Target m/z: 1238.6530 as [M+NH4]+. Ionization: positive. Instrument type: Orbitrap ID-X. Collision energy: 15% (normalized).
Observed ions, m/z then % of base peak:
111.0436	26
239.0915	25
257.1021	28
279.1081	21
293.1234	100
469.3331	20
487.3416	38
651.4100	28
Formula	C59H96O26
Np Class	Terpenoids / Triterpenoids / Oleanane triterpenoids
Smiles	CC1OC(OC2C(O)COC(OC3C(C)OC(OC4C(OC(=O)C56CCC(C)(C)CC5C5=CCC7C8(C)CC(O)C(OC9OC(C)C(O)C(O)C9O)C(C)(CO)C8CCC7(C)C5(C)CC6O)OC(C)C(O)C4O)C(O)C3O)C2O)C(O)C(O)C1O
Main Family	Asteraceae
